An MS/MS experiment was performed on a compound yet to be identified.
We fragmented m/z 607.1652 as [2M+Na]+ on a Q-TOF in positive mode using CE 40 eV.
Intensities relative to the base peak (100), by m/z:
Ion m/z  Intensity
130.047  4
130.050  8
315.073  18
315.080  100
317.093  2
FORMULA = C14H16N2O3S
GROUPS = methoxy; sulfonamide; benzene ring; pyridine
SMILES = COc1ccc(S(=O)(=O)N(C)c2ccccn2)c(C)c1
